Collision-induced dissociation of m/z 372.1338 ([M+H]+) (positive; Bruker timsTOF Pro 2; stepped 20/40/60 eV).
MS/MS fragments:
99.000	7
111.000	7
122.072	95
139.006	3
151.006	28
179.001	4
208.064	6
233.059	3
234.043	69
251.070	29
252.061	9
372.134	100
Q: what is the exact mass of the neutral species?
371.1261
What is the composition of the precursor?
C17H19ClN7O+
What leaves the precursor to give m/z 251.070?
C6H7N3
Neutral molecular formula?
C17H18ClN7O
Anyone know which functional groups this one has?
amide; benzene ring; aryl chloride
Translate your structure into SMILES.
c1(Cl)ccccc1-n1nc(C(=O)NC2CCCn3ncnc32)nc1CC
